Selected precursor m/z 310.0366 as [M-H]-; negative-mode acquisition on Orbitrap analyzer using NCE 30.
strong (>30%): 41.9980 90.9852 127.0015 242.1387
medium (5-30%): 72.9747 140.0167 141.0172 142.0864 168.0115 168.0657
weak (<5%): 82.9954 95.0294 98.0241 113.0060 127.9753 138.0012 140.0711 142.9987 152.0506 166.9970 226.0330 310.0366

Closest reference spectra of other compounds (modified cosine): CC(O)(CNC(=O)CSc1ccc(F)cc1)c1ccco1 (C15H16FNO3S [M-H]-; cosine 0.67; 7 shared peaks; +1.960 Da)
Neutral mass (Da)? 311.0450
Predicted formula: C14H14FNO2S2
Unsaturation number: 8
Structure, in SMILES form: O=C(CSc1ccc(F)cc1)NCC(O)c1ccsc1
